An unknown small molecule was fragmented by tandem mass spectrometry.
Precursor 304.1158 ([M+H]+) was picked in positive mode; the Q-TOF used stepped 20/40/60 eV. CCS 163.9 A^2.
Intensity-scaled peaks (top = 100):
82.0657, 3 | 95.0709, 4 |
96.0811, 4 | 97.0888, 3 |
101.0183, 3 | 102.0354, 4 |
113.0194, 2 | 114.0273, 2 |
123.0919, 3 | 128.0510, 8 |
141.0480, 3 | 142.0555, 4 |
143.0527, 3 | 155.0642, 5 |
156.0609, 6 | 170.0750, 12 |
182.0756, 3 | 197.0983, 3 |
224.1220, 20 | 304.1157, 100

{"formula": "C12H21N3O2S2", "smiles": "C1CCN(c2nc(CCC)ns2)CCC1S(C)(=O)=O", "name": "4-methanesulfonyl-1-(3-propyl-1,2,4-thiadiazol-5-yl)azepane"}
